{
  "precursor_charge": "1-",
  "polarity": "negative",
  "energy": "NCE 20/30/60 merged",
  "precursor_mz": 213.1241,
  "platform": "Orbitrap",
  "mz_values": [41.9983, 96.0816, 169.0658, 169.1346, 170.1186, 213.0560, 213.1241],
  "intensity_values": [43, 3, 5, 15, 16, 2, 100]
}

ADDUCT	[M-H]-
FORMULA	C10H18N2O3
DIAGNOSTIC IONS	41.9983 = cyanate
CLASS	Fatty Acyls / Fatty acids and conjugates
GROUPS	carboxylic acid; urea
SMILES	C1(CCCCCC(=O)O)NC(=O)NC1C
NAME	d-Desthiobiotin
REPORTED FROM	Escherichia coli
